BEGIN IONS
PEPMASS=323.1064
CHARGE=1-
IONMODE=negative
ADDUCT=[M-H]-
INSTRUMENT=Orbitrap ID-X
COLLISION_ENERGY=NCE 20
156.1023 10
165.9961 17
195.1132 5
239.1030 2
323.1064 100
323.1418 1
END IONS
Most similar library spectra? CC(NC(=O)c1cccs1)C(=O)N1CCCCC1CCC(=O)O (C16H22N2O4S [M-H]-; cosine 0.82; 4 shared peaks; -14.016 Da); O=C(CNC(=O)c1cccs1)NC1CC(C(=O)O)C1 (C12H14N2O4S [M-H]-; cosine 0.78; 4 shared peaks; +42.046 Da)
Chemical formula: C15H20N2O4S
Which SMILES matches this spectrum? O=C(O)CCC1CCCN(C(=O)CNC(=O)c2cccs2)C1
